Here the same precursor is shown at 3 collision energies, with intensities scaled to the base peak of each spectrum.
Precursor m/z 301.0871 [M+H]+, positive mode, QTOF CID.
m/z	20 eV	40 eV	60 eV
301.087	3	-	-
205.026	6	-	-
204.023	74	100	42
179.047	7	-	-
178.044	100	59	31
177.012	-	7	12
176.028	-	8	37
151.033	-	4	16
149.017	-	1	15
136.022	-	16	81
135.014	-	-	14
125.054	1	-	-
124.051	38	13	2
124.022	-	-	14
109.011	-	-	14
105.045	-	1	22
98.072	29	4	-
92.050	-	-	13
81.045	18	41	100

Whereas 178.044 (C8H8N3S+) is the most intense fragment under gentle conditions, 81.045 (C4H5N2+) prevails under harsh ones.
fragments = 204.023 C9H6N3OS+, 178.044 C8H8N3S+, 176.028 C8H6N3S+, 124.051 C5H6N3O+, 98.072 C4H8N3+, 81.045 C4H5N2+
formula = C13H12N6OS
smiles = O=C(NCc1ncc[nH]1)Nc1nc(-c2cccnc2)cs1
